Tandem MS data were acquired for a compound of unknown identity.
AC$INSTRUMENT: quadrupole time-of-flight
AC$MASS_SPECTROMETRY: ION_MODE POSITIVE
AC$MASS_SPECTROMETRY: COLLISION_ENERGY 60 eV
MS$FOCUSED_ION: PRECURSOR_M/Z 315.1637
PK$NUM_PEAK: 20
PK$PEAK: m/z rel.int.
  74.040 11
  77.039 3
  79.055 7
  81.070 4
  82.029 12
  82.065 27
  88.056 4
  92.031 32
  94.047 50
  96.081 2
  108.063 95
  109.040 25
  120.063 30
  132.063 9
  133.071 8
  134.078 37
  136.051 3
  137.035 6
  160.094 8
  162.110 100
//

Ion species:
[M+H]+
Neutral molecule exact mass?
314.1554
Which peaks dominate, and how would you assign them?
162.110 C8H14F2N+; 108.063 C4H8F2N+; 94.047 C3H6F2N+
Composition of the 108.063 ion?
C4H8F2N+
What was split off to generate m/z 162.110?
C6H7N3O2
Suggest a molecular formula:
C14H20F2N4O2
Unsaturation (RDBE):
6
Which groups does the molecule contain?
amide; methoxy; tertiary amine; piperidine; pyrimidine
What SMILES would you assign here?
COc1cc(C(=O)NCC2CCN(CC(F)F)CC2)ncn1
